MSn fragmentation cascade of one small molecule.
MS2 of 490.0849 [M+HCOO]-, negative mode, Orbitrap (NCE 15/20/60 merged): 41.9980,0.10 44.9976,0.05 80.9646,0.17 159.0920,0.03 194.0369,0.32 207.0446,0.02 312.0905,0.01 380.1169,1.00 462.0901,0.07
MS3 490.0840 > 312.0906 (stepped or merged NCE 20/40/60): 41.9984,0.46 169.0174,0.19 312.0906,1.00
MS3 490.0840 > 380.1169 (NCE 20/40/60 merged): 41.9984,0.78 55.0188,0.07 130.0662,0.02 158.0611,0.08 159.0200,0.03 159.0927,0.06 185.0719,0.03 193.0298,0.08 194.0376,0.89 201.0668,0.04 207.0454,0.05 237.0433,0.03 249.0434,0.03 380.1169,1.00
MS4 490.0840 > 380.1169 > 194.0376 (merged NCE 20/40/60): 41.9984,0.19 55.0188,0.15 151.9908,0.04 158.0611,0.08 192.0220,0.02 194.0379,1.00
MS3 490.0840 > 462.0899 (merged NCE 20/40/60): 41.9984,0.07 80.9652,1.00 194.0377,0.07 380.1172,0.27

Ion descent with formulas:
C22H21ClN3O6S- -(C5H6O5S)-> C17H15ClN3O-
C22H21ClN3O6S- -(CH2O4S)-> C21H19ClN3O2- -(C11H10N2O)-> C10H9ClNO-
C22H21ClN3O6S- -(CO)-> C21H21ClN3O5S-
Question: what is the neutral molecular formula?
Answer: C21H20ClN3O4S
Question: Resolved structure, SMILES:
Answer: S1(=O)(=O)CC(C)C(=O)N1c1ccc(C(=O)NCCc2c[nH]c3ccccc23)c(Cl)c1
